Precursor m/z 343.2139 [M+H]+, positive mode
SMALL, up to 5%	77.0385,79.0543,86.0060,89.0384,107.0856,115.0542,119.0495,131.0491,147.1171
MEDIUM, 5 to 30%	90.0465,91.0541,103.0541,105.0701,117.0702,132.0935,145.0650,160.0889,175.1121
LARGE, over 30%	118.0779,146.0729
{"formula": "C19H26N4O2", "smiles": "CCC(C)(C)c1ccc(C(=O)N2CCC(c3nc(=O)[nH][nH]3)CC2)cc1", "name": "5-{1-[4-(2-methylbutan-2-yl)benzoyl]piperidin-4-yl}-2,3-dihydro-1H-1,2,4-triazol-3-one", "instrument": "Bruker timsTOF Pro 2", "collision_energy": "60 eV", "ccs": "195.6"}
